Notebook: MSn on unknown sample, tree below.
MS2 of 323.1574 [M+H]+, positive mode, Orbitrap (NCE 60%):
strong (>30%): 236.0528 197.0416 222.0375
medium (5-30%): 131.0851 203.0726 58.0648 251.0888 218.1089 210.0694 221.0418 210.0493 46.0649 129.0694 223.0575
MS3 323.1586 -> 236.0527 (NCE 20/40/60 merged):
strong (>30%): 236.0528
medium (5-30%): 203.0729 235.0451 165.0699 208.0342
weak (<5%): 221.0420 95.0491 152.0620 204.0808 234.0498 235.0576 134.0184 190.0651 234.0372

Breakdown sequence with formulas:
C20H23N2S+ -(C5H13N)-> C15H10NS+
Q: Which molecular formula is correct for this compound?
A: C20H22N2S
Q: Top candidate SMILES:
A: CN(C)CCCC1c2ccccc2Sc2ccccc2C1C#N
